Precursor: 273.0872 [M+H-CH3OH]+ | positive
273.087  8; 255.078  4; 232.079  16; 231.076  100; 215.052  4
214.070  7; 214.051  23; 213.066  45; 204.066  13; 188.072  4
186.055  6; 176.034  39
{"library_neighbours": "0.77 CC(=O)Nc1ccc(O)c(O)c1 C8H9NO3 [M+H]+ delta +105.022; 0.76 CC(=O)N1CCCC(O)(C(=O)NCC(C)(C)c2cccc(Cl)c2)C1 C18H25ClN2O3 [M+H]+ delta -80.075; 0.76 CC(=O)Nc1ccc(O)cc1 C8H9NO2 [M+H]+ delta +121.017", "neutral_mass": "304.1059", "candidate_formulas": "C15H16N2O5 (+0.7 ppm), C9H21ClN2O7 (+7.9 ppm), C13H15F3N2O3 (+8.8 ppm), C14H17N4O2P (-9.1 ppm); 50 CHNOPSFCl formulas within 10 ppm", "formula": "C15H16N2O5", "precursor_ion": "C14H13N2O4+", "fragments": "255.078 C14H11N2O3+, 231.076 C12H11N2O3+, 213.066 C12H9N2O2+, 176.034 C9H6NO3+", "neutral_losses": "H2O (water) to 255.078", "groups": "carboxylic acid; amide; methoxy; benzene ring", "smiles": "COCc1cc(NC(=O)c2oc(C)nc2C)cc(C(=O)O)c1", "instrument": "Bruker timsTOF Pro 2", "collision_energy": "20 eV", "ccs": "155.0"}
